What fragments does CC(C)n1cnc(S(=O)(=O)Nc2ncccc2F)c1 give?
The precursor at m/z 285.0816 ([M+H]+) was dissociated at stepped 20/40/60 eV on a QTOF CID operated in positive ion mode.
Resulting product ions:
285.0819 55
243.0352 4
222.0689 5
221.1199 3
191.0487 2
175.0353 6
173.0387 100
138.9954 11
130.9914 26
113.0512 7
112.0435 3
111.0000 4
109.0761 8
87.0013 3
70.0652 3
67.0292 3
Ion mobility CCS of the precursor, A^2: 159.1
